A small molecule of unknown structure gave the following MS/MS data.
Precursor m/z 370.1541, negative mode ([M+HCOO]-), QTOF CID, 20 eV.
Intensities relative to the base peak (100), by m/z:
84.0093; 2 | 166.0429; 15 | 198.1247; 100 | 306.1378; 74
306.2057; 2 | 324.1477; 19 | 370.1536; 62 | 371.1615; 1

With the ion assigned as [M+HCOO]-, the free molecule has mass 370.1541 - 44.9982 = 325.1559.
Mass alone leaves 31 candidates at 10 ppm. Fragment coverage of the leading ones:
C16H24ClN3O2 +0.6 ppm, 99%
C12H17F2N9 -4.9 ppm, 99%
C14H20F5N3 -5.7 ppm, 99%
C22H19N3 -6.2 ppm, 99%
C17H19N5O2 +6.2 ppm, 99%
Fragment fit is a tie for C16H24ClN3O2 and C22H19N3. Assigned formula C16H24ClN3O2 (+0.6 ppm, RDBE 6).
My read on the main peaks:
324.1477 C16H23ClN3O2-, loss of formic acid from the adduct (CH2O2)
306.1378 C16H21ClN3O-, loss of CH4O3
198.1247 C9H16N3O2-, loss of C8H9ClO2
166.0429 C9H9ClN-, loss of C8H16N2O4
Interpreted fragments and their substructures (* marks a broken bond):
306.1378 *C(CNC(=O)NCC1CCNCC1)Cc1cccc(Cl)c1
198.1247 *C(O)CNC(=O)NCC1CCNCC1
166.0429 *NCC(*)Cc1cccc(Cl)c1
These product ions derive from N(CC1CCNCC1)C(=O)NCC(O)Cc1cccc(Cl)c1, molecular formula C16H24ClN3O2.
